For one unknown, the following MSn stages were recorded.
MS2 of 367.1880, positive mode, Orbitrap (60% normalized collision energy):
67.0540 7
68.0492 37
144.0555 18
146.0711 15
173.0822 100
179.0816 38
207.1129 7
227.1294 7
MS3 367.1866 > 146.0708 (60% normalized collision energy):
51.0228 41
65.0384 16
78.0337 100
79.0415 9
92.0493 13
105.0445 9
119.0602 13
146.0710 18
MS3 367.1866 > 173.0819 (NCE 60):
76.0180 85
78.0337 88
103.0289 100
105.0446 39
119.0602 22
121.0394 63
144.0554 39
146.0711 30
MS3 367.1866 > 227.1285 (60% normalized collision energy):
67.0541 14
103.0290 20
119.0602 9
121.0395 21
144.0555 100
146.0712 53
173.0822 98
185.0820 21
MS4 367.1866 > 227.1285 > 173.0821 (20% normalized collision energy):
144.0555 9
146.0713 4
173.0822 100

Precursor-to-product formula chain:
C19H23N6O2+ -(C11H15N3O2)-> C8H8N3+
C19H23N6O2+ -(C10H14N2O2)-> C9H9N4+
C19H23N6O2+ -(C6H8N2O2)-> C13H15N4+ -(C4H6)-> C9H9N4+
- Note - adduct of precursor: [M+H]+
- Proposed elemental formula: C19H22N6O2
- Resolved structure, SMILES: Cc1nc(N2CCC(N3CC(=O)N(C4CC4)C3=O)CC2)c2ccncc2n1
